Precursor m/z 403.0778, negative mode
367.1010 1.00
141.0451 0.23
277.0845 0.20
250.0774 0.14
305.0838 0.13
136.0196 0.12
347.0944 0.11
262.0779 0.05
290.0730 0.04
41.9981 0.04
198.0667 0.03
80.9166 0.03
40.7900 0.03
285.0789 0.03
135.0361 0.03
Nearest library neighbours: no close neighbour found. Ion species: [M+Cl]-. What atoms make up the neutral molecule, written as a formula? C19H14F2N4O2. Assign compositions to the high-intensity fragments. 367.1010 C19H13F2N4O2-; 347.0944 C19H12FN4O2-; 305.0838 C17H10FN4O-; 141.0451 C9H5N2-; 136.0196 C10H2N-. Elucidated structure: Cc1nnc(-c2cc3ccccc3n2CC(=O)Nc2ccc(F)cc2F)o1. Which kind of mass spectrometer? Orbitrap ID-X. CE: stepped or merged NCE 15/20/60.
